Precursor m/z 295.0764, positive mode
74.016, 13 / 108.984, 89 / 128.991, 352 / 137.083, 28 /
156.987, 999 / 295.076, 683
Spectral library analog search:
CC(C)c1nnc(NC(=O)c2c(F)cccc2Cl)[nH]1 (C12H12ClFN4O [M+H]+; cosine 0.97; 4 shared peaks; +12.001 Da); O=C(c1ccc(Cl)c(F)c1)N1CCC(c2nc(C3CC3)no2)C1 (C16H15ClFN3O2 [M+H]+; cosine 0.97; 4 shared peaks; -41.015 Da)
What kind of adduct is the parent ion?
[M+H]+
Neutral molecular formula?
C13H12ClFN4O
Give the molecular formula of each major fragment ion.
156.987 C7H3ClFO+, 128.991 C6H3ClF+, 108.984 C6H2Cl+
Top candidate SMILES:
O=C(c1cc(Cl)ccc1F)N1CCC(c2nnc[nH]2)C1
MS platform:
Bruker timsTOF Pro 2
Which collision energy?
20/40/60 eV combined
Collision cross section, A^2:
164.7
